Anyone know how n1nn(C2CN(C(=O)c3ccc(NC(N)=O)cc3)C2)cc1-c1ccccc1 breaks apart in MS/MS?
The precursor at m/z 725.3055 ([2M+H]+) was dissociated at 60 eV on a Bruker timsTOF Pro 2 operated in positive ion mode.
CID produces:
strong (>30%): 163.0510
medium (5-30%): 120.0457 146.0243
